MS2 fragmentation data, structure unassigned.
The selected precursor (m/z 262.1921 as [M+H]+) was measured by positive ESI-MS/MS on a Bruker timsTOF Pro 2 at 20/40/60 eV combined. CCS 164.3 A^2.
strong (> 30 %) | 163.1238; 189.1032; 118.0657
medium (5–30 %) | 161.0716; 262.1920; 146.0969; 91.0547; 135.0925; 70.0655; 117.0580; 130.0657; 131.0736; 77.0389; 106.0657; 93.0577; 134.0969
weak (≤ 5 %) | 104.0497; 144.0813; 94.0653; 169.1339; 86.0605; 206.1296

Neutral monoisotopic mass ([M+H]+): 262.1921 - 1.0073 = 261.1848 Da
Considering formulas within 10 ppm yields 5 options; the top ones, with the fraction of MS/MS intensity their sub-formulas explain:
C12H24FN3O2 -1.7 ppm, 4%
C15H23N3O +2.7 ppm, 100%
C13H28NO2P -3.6 ppm, 4%
C14H28ClNO -4.3 ppm, 4%
C8H20FN9 +8.6 ppm, 48%
Only C15H23N3O explains m/z 189.1032, assigning it to C11H13N2O+; C8H20FN9 does not.
Of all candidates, C15H23N3O explains the product ions best (+2.7 ppm, RDBE 6).
MS2 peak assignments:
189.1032 C11H13N2O+, loss of C4H11N
163.1238 C10H15N2+, loss of C5H9NO
161.0716 C9H9N2O+, loss of C6H15N
146.0969 C10H12N+, loss of C5H12N2O
135.0925 C8H11N2+, loss of C7H13NO
118.0657 C8H8N+, loss of C7H16N2O
117.0580 C8H7N+, loss of C7H17N2O
91.0547 C7H7+, loss of C8H17N3O
70.0655 C4H8N+, loss of C11H16N2O; pyrrolinium (proline/pyrrolidine immonium)
Assign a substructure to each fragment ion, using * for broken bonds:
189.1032 *C(=O)N1CCC(Nc2ccccc2)C1
163.1238 *N1CCC(Nc2ccccc2)C1
146.0969 *CCC(C*)Nc1ccccc1
70.0655 *NC(C)CC
Identified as N-(butan-2-yl)-3-(phenylamino)pyrrolidine-1-carboxamide (C15H23N3O); SMILES: CCC(C)NC(=O)N1CCC(Nc2ccccc2)C1
